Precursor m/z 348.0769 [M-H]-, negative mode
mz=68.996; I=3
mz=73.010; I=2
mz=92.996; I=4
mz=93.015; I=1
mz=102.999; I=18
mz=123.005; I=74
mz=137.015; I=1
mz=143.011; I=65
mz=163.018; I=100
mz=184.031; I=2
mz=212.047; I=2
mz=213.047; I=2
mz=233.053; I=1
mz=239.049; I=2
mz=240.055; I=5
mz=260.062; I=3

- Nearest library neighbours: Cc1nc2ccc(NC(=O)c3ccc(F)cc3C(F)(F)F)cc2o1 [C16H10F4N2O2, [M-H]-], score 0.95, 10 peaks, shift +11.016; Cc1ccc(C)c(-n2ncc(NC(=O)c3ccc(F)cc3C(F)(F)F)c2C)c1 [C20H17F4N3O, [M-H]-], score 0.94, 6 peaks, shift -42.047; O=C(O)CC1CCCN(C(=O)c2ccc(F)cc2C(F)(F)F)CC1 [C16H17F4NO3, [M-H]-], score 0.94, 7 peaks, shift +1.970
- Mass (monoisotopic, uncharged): 349.0838
- Candidate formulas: C17H11F4N3O (+1.0 ppm), C9H22Cl2N5O3P (+1.3 ppm), C13H18F2N3O2PS (+4.7 ppm), C18H7N9 (+5.0 ppm); 100 CHNOPSFCl formulas within 10 ppm
- Deduce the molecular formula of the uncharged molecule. C17H11F4N3O
- Which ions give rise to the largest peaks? 163.018 C7H3F4-; 143.011 C7H2F3-; 123.005 C7HF2-
- Please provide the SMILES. O=C(Nc1ccnn1-c1ccccc1)c1ccc(F)cc1C(F)(F)F
- Which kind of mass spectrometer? Bruker timsTOF Pro 2
- CE: 60 eV
- CCS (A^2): 171.3
